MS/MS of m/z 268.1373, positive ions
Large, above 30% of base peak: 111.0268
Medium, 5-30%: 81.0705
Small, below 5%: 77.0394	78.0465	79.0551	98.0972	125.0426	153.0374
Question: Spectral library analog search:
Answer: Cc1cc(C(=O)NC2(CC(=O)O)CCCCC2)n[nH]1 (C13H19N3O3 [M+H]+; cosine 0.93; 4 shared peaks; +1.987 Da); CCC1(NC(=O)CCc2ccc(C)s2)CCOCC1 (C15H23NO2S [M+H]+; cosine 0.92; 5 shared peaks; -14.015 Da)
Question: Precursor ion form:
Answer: [M+H]+
Question: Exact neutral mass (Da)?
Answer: 267.1293
Question: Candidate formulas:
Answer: C12H15F2N5 (+1.8 ppm), C14H21NO2S (+2.7 ppm), C11H20ClF2N3 (-5.1 ppm), C11H25NO2S2 (-9.9 ppm); 11 CHNOPSFCl formulas within 10 ppm
Question: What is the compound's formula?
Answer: C14H21NO2S
Question: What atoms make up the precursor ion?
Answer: C14H22NO2S+
Question: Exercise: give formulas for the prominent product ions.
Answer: 111.0268 C6H7S+, 98.0972 C6H12N+, 81.0705 C6H9+, 79.0551 C6H7+
Question: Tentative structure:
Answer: Cc1ccc(CCC(=O)NC2(CO)CCCC2)s1
Question: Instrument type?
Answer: Bruker timsTOF Pro 2
Question: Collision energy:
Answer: 40 eV
Question: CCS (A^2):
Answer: 158.9
